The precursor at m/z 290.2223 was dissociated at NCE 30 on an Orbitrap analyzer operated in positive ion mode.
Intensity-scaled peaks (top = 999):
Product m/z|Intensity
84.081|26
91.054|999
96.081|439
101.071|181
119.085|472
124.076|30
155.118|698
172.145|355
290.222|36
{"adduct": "[M+H]+", "neutral_mass": "289.2154", "formula": "C17H27N3O", "fragments": "172.145 C8H18N3O+, 155.118 C8H15N2O+, 119.085 C9H11+, 101.071 C4H9N2O+, 96.081 C6H10N+, 91.054 C7H7+", "rdbe": "6", "smiles": "CCC(NC1CCN(CC(=O)NC)CC1)c1ccccc1"}
